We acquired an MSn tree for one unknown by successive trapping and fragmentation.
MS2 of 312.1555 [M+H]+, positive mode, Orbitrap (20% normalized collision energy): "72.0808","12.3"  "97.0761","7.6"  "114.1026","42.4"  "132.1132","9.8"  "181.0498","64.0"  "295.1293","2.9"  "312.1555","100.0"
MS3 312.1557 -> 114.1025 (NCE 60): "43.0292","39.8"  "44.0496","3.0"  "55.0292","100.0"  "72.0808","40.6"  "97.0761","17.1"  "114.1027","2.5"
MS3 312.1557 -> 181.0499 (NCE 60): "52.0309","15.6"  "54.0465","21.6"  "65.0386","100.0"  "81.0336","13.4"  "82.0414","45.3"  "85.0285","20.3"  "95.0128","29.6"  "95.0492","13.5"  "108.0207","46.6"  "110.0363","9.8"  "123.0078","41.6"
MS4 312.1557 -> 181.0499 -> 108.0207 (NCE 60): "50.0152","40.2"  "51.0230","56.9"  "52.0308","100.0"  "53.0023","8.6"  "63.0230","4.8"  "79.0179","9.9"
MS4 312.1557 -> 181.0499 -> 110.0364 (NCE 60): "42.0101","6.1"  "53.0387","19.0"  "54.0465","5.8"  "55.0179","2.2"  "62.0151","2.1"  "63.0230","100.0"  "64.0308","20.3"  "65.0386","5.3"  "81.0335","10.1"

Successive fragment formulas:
C14H22N3O5+ -(C9H10O5)-> C5H12N3+
C14H22N3O5+ -(C5H13N3O)-> C9H9O4+ -(C3H5O2)-> C6H4O2+
C14H22N3O5+ -(C5H13N3O)-> C9H9O4+ -(C3H3O2)-> C6H6O2+
formula: C14H21N3O5
class: Benzoic acids and derivatives
smiles: COc1cc(C(=O)OCCCCN=C(N)N)cc(OC)c1O
name: Leonurine
